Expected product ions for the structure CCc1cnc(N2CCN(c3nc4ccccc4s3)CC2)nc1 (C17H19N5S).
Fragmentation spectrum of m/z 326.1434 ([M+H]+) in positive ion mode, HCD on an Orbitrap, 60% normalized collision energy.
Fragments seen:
m/z 108.0808 intensiteit 6
m/z 109.0107 intensiteit 7
m/z 123.0917 intensiteit 7
m/z 125.0710 intensiteit 6
m/z 135.0792 intensiteit 13 <C7H9N3+>
m/z 136.0217 intensiteit 13 <C7H6NS+>
m/z 150.0373 intensiteit 18
m/z 150.1027 intensiteit 100 <C8H12N3+>
m/z 161.0951 intensiteit 6 <C9H11N3+>
m/z 176.1184 intensiteit 21 <C10H14N3+>
m/z 177.0484 intensiteit 71 <C9H9N2S+>
m/z 203.0642 intensiteit 3 <C11H11N2S+>
